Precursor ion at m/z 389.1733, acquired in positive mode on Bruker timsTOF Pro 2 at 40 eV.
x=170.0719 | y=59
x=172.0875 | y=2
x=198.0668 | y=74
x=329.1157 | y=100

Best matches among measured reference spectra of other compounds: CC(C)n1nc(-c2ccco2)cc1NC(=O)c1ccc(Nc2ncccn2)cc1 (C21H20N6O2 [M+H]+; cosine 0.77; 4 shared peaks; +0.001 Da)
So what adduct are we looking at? [M+H]+
Formula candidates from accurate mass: C20H33ClOS2 (-0.3 ppm), C16H30ClFO7 (-1.0 ppm), C21H20N6O2 (+3.2 ppm), C16H18F2N10 (-6.1 ppm), C16H29N4O3PS (-9.7 ppm); 108 CHNOPSFCl formulas within 10 ppm
Neutral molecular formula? C21H20N6O2
Proposed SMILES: CC(C)n1nc(-c2ccco2)cc1NC(=O)c1cccc(Nc2ncccn2)c1
